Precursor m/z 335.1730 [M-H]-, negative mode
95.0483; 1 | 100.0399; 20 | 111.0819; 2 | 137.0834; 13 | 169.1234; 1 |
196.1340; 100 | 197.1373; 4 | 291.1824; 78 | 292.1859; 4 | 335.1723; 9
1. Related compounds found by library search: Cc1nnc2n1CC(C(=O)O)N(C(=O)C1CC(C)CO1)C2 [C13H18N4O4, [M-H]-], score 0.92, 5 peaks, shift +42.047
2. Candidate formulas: C16H30ClFN2S (+0.2 ppm), C16H24N4O4 (+1.6 ppm), C13H25FN4O5 (-1.8 ppm), C14H29FN4S2 (-4.4 ppm), C14H21FN8O (-5.8 ppm); 29 CHNOPSFCl formulas within 10 ppm
3. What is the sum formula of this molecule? C16H24N4O4
4. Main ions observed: 291.1824 C15H23N4O2-, 196.1340 C11H18NO2-, 100.0399 C4H6NO2-
5. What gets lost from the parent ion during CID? CO2 (carbon dioxide) to 291.1824
6. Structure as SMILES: Cc1nnc2n1CC(C(=O)O)N(C(=O)COC1CCCCC1C)C2
7. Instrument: Bruker timsTOF Pro 2
8. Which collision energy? 20/40/60 eV combined
9. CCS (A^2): 183.9
